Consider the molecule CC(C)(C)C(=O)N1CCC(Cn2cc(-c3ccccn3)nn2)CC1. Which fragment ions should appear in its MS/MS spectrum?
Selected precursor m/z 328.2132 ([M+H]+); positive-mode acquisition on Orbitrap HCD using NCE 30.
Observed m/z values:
strong (>30%): 57.070 [C4H9+] 98.096 [C6H12N+]
medium (5-30%): 182.154 [C11H20NO+]
weak (<5%): 300.207 328.213 [C18H26N5O+] 199.123 119.060 [C7H7N2+]
